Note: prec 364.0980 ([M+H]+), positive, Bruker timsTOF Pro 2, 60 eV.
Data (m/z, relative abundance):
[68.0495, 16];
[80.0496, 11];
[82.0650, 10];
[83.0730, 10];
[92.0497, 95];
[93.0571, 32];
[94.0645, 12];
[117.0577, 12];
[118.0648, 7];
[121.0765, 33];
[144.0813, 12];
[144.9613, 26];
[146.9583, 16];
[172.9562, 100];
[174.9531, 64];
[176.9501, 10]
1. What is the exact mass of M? 363.0905
2. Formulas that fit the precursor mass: C18H19Cl2N3O (+0.6 ppm), C11H21ClF2N3O4P (-5.2 ppm), C10H22NO11P (-6.4 ppm), C13H25Cl2FNO3P (-7.1 ppm), C12H21F3NO4PS (+7.2 ppm); 111 CHNOPSFCl formulas within 10 ppm
3. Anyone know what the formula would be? C18H19Cl2N3O
4. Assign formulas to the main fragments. 172.9562 C7H3Cl2O+; 144.9613 C6H3Cl2+; 121.0765 C7H9N2+; 93.0571 C6H7N+; 92.0497 C6H6N+
5. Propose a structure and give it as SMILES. O=C(NC1CCN(Cc2ccccn2)CC1)c1ccc(Cl)cc1Cl
6. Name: 2,4-dichloro-N-{1-[(pyridin-2-yl)methyl]piperidin-4-yl}benzamide
